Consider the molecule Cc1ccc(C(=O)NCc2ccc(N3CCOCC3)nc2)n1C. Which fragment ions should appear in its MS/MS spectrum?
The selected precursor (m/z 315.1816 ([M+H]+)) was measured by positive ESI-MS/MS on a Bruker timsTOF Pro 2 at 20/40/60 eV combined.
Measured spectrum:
mz,intensity
106.0659,6
122.0610,22
133.0768,6
134.0836,6
176.0831,15
177.1026,48
220.1092,7
315.1836,100
